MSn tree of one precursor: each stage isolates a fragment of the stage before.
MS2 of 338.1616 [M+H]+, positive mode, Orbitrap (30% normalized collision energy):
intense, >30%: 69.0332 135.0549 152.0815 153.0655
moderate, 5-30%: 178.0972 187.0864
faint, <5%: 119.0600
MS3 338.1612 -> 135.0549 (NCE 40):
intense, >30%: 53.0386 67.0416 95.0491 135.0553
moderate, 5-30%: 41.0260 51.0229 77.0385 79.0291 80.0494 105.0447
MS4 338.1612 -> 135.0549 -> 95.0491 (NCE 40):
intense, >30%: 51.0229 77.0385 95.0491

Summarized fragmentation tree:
C18H20N5O2+ -(C11H13N3O)-> C7H7N2O+ -(CN2)-> C6H7O+
- What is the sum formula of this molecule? C18H19N5O2
- Structure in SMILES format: CC(Cc1nc(-c2ccccc2)no1)NC(=O)c1n[nH]c2c1CCC2
